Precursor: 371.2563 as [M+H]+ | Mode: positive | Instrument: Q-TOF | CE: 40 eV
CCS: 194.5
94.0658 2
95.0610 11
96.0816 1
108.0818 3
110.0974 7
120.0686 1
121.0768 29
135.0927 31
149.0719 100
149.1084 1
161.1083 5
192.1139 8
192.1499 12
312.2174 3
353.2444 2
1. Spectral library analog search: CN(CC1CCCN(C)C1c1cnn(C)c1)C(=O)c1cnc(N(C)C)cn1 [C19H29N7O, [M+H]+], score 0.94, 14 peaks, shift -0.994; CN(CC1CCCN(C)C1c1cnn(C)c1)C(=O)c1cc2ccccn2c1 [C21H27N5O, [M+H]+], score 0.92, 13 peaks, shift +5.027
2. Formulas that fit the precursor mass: C17H31FN6O2 (-0.6 ppm), C20H30N6O (+2.5 ppm), C24H34O3 (-4.8 ppm), C15H30F4N6 (+6.0 ppm), C22H39ClS (+7.9 ppm); 27 CHNOPSFCl formulas within 10 ppm
3. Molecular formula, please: C20H30N6O
4. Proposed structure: CN(CC1CCCN(C)C1c1cnn(C)c1)C(=O)c1ccc(N(C)C)cn1
